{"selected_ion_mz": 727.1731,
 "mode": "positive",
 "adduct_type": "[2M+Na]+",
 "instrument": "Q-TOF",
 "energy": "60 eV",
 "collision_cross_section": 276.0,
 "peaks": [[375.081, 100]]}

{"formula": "C16H20N2O3S2"}
